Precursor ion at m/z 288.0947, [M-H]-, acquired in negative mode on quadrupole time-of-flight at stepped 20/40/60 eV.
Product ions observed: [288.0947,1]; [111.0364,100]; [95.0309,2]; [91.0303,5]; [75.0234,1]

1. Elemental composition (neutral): C15H13F2N3O
2. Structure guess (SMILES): O=C(Nc1ccncc1F)NC1CC1c1ccccc1F
